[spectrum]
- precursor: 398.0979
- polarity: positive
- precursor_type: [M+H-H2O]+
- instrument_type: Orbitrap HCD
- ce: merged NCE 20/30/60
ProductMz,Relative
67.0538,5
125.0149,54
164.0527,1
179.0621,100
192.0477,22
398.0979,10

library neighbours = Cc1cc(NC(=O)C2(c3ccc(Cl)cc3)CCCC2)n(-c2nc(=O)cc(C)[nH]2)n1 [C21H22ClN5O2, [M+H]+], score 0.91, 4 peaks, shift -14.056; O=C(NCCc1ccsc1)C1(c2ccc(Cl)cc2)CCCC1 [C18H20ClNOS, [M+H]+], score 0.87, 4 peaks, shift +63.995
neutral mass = 415.1009
candidate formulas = C14H22N7O2PS2 (-0.5 ppm), C22H22ClNO3S (+0.7 ppm), C15H22ClN7OS2 (-0.9 ppm), C14H18ClN7O6 (+1.2 ppm), C20H15F6NO2 (+1.2 ppm); 107 CHNOPSFCl formulas within 5 ppm
formula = C22H22ClNO3S
fragments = 192.0477 C10H10NOS+, 179.0621 C11H12Cl+, 125.0149 C7H6Cl+
smiles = O=C(NCC(O)(c1ccsc1)c1ccco1)C1(c2ccc(Cl)cc2)CCCC1
